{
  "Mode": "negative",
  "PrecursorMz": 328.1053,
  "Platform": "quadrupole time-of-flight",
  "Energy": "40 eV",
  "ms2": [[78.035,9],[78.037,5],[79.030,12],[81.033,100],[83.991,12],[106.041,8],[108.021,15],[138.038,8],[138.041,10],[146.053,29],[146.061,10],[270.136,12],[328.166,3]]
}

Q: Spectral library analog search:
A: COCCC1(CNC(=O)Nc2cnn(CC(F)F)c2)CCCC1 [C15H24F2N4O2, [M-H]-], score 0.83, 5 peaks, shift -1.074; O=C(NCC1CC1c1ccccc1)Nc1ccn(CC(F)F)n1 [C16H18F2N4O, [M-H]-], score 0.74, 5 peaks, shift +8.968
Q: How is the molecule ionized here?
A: [M-H]-
Q: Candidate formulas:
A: C13H17F2N5OS (+1.2 ppm), C15H23NO3S2 (+1.9 ppm), C12H19ClF3N3O2 (+2.4 ppm), C8H20FN7O2S2 (+6.6 ppm), C11H21ClFN3O5 (-8.5 ppm); 53 CHNOPSFCl formulas within 10 ppm
Q: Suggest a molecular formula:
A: C13H17F2N5OS
Q: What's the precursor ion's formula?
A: C13H16F2N5OS-
Q: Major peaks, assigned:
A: 146.053 C5H6F2N3-, 108.021 C4H2N3O-, 81.033 C5H5O-
Q: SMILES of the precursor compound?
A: CCC(C)(NC(=O)Nc1cnn(CC(F)F)c1)c1nccs1
Q: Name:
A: 3-[1-(2,2-difluoroethyl)-1H-pyrazol-4-yl]-1-[2-(1,3-thiazol-2-yl)butan-2-yl]urea
